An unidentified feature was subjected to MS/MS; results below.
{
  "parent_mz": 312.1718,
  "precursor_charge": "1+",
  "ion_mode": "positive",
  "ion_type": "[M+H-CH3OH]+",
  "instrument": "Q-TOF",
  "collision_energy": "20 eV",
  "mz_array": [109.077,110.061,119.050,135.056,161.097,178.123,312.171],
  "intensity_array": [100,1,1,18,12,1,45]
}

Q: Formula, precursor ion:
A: C18H22N3O2+
Q: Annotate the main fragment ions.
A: 135.056 C7H7N2O+; 109.077 C6H9N2+
Q: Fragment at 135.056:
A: C7H7N2O+
Q: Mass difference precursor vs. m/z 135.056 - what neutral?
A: C11H15NO
Q: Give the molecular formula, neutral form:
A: C19H25N3O3
Q: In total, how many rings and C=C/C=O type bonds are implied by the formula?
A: 9
Q: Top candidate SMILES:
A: CCCOc1ccc(CNC(=O)N(C)Cc2cccc(OC)c2)cn1
